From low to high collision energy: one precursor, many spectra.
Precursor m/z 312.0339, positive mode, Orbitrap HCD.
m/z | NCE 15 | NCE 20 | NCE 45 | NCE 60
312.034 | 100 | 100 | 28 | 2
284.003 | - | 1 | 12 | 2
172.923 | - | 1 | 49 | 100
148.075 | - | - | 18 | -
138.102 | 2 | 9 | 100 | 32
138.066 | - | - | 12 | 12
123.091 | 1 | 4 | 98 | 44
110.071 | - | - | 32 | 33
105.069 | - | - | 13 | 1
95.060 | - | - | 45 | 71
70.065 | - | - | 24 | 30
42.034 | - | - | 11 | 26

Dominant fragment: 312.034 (C12H15BrN3O2+) at low energy, 172.923 (C5H2BrO2+) at high energy.
1. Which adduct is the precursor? [M+H]+
2. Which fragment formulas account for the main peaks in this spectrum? 284.003 C10H11BrN3O2+, 172.923 C5H2BrO2+, 138.102 C7H12N3+, 138.066 C6H8N3O+, 123.091 C7H11N2+, 110.071 C5H8N3+, 95.060 C5H7N2+
3. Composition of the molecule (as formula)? C12H14BrN3O2
4. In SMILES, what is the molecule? CCn1nc(C)c(NC(=O)c2ccc(Br)o2)c1C
